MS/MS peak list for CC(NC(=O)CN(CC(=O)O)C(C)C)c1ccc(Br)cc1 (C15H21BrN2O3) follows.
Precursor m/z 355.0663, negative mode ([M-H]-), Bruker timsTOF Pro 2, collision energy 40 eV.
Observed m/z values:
> 30 %	78.920 [Br-]
5–30 %	128.071 [C6H10NO2-] 86.026 [C3H4NO2-]
≤ 5 %	355.065 [C15H20BrN2O3-] 311.076 [C14H20BrN2O-]
CCS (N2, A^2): 178.4
